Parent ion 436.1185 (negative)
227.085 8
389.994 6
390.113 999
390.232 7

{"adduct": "[M+HCOO]-", "formula": "C18H21N3O5S", "fragments": "390.113 C18H20N3O5S-", "smiles": "Cn1cc(S(=O)(=O)N2CCCCC2)cc1C(=O)Nc1ccc2c(c1)OCO2", "instrument": "Orbitrap ID-X", "collision_energy": "20% (normalized)"}
